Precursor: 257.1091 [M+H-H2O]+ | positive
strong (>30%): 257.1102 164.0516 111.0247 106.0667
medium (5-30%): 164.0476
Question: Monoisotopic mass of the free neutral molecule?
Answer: 274.1118
Question: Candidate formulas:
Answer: C10H18F4N2S (-1.1 ppm), C15H15FN2O2 (+2.3 ppm), C14H20ClFO2 (-4.4 ppm), C8H12F2N8O (+7.9 ppm), C11H21ClF2O3 (-8.5 ppm); 25 CHNOPSFCl formulas within 10 ppm
Question: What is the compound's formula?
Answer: C15H15FN2O2
Question: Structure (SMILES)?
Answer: O=C(CCCc1ccccn1)Nc1cc(F)ccc1O
Question: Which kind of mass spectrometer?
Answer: Bruker timsTOF Pro 2
Question: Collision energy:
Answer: 20/60 eV combined
Question: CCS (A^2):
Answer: 154.2
